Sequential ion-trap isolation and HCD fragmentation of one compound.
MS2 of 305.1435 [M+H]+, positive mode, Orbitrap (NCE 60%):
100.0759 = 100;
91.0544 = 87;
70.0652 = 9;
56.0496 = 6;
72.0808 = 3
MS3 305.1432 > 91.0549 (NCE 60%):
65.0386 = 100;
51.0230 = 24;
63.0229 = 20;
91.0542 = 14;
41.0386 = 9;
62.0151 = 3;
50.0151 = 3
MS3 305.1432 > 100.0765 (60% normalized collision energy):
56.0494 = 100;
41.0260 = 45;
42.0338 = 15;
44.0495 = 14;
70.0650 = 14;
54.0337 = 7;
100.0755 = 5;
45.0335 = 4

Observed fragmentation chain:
C15H21N4OS+ -(C8H14N4OS)-> C7H7+
C15H21N4OS+ -(C10H11N3S)-> C5H10NO+
- Empirical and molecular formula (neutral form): C15H20N4OS
- Structure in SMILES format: C(Sc1nnc(CN2CCOCC2)n1C)c1ccccc1
- Identified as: 4-(5-Benzylsulfanyl-4-methyl-4H-[1,2,4]triazol-3-ylmethyl)-morpholine
